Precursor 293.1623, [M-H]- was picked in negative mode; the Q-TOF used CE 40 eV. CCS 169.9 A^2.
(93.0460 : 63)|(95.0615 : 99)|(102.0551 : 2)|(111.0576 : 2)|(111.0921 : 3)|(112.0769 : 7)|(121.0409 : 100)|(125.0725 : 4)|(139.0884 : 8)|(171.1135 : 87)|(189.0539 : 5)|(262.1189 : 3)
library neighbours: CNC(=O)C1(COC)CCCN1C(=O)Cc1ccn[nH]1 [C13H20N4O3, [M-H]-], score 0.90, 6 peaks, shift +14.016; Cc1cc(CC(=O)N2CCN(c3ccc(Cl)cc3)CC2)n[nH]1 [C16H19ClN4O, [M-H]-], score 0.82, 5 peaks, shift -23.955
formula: C14H22N4O3
smiles: CNC(=O)C1(COC)CCCN1C(=O)Cc1cc(C)[nH]n1
